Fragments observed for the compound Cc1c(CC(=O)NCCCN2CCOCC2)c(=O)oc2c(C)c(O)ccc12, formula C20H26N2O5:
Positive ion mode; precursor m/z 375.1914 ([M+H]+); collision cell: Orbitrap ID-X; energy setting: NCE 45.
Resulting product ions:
[
pic 128.107 / 0.03
pic 203.070 / 1.00
pic 230.082 / 0.02
pic 231.065 / 0.22
pic 288.123 / 0.37
]
